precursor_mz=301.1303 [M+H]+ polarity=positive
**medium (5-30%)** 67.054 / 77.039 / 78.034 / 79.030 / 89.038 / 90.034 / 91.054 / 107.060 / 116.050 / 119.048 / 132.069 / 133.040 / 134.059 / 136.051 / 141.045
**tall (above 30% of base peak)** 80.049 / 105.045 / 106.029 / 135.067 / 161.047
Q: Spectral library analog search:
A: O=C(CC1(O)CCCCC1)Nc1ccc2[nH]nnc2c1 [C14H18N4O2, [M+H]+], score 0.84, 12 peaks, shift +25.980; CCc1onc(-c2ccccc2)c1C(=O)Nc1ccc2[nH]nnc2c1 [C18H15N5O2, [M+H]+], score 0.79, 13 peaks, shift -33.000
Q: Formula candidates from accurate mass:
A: C15H16N4O3 (+2.6 ppm), C14H21ClN2O3 (-3.5 ppm), C12H26ClO4P (-9.0 ppm); 37 CHNOPSFCl formulas within 10 ppm
Q: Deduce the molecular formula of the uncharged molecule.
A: C15H16N4O3
Q: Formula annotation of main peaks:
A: 161.047 C7H5N4O+, 135.067 C6H7N4+, 116.050 C8H6N+, 106.029 C6H4NO+, 91.054 C7H7+, 77.039 C6H5+, 67.054 C5H7+
Q: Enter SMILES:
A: O=C(O)C1(C(=O)Nc2ccc3[nH]nnc3c2)CC2(CCC2)C1
Q: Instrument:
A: Bruker timsTOF Pro 2
Q: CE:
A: 60 eV
Q: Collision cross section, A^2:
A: 177.8
